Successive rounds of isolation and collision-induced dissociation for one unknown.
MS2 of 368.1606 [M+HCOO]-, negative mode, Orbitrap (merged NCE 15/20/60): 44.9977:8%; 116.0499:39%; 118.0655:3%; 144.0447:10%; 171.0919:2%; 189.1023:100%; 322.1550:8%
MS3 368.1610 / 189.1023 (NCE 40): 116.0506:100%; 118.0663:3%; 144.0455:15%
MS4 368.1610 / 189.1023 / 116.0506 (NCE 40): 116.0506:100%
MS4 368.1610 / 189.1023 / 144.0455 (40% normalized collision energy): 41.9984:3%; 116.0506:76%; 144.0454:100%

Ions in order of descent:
C20H22N3O4-, minus C9H9NO3 gives C11H13N2O-, minus C3H7NO gives C8H6N-
C20H22N3O4-, minus C9H9NO3 gives C11H13N2O-, minus C2H7N gives C9H6NO-
Formula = C19H21N3O2
Smiles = CCNC(=O)C1Cc2ccccc2N1C(=O)NCc1ccccc1
